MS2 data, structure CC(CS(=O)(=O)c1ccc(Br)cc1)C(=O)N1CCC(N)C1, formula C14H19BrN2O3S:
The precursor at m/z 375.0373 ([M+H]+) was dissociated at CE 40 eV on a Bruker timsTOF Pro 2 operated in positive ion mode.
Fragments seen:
- +++ >30%: 202.9167 [C6H4BrOS+]
- ++ 5-30%: 155.1183 [C8H15N2O+] / 174.9228 [C5H4BrS+]
- + <5%: 70.0649 [C4H8N+] / 87.0920 [C4H11N2+] / 375.0400 [C14H20BrN2O3S+]
CCS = 180.6
